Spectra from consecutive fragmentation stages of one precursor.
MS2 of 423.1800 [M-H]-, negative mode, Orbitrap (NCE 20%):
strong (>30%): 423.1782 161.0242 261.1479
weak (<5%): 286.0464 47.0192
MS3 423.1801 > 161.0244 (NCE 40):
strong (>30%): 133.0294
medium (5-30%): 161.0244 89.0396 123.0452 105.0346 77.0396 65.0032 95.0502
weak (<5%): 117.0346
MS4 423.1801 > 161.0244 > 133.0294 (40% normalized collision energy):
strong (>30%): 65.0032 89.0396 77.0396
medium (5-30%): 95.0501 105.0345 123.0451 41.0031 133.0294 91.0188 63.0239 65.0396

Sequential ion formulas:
C25H27O6- -(C16H22O3)-> C9H5O3- -(CO)-> C8H5O2-
{"formula": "C25H28O6", "name": "Orientanol E", "smiles": "CC(C)=CCc1c(O)c(CC=C(C)C)c2c(c1O)C(=O)C(c1ccc(O)cc1O)CO2", "main_genus": "Erythrina"}
